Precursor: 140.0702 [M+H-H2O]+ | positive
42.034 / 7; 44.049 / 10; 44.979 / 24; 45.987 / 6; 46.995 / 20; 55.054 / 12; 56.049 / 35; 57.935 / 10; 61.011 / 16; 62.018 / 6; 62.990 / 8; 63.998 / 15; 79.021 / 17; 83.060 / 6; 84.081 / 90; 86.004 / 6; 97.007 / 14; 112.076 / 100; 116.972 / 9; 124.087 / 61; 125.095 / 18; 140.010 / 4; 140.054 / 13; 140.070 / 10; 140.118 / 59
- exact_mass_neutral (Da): 157.0739
- What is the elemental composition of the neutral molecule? C7H11NO3
- What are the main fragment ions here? 112.076 C6H10NO+; 84.081 C5H10N+; 56.049 C3H6N+; 55.054 C4H7+; 44.049 C2H6N+
- Sum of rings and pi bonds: 3
- functional_groups: carboxylic acid; lactam
- Annotated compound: (2-oxopiperidin-1-yl)acetic acid
- What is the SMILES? O=C(O)CN1CCCCC1=O
- Instrument: Orbitrap ID-X, MSn scans merged into one pseudo-MS2
- CE: merged NCE 20/30/40/60
